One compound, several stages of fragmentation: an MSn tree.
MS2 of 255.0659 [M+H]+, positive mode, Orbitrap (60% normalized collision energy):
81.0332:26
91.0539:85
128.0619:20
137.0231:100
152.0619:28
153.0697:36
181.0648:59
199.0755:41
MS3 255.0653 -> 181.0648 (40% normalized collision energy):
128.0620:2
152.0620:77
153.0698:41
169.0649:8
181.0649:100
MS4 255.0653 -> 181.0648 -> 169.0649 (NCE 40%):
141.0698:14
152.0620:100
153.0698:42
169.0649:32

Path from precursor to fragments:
C15H11O4+ -(C2H2O3)-> C13H9O+ -(C)-> C12H9O+
{"formula": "C15H10O4", "np_class": "Shikimates and Phenylpropanoids / Flavonoids / Aurones", "smiles": "O=C1C(=Cc2ccc(O)cc2)Oc2cc(O)ccc21", "name": "Hispidol", "main_family": "Fabaceae"}
